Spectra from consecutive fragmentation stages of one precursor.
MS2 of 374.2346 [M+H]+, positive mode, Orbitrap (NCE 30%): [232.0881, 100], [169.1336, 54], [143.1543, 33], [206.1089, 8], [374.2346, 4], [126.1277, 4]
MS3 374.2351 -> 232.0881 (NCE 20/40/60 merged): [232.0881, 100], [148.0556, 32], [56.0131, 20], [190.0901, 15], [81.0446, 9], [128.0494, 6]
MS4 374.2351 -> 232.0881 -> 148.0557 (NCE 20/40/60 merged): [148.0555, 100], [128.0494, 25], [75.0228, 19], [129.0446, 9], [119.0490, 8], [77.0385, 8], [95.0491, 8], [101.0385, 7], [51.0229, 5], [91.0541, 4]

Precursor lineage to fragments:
C20H29FN5O+ -(C8H18N2)-> C12H11FN3O+
So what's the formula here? C20H28FN5O. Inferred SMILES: CCCN1CCC(CNC(=O)NCc2ccc(-n3ccnc3C)c(F)c2)C1.
